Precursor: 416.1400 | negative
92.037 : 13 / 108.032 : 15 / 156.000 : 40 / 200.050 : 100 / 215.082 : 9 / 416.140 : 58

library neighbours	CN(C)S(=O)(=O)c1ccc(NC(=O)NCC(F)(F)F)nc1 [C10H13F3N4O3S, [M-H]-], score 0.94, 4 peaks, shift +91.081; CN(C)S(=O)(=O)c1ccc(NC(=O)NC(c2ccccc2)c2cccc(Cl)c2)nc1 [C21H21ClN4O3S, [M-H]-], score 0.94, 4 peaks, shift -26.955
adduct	[M-H]-
neutral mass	417.1471
candidate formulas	C19H23N5O4S (+0.5 ppm), C21H25Cl2N5 (-3.4 ppm), C24H23N3O2S (-9.2 ppm); 157 CHNOPSFCl formulas within 10 ppm
formula	C19H23N5O4S
precursor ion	C19H22N5O4S-
smiles	CN(C)S(=O)(=O)c1ccc(NC(=O)N2CCNC(=O)CC2c2ccccc2)nc1
instrument	Bruker timsTOF Pro 2
collision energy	stepped 20/40/60 eV
ccs	205.4
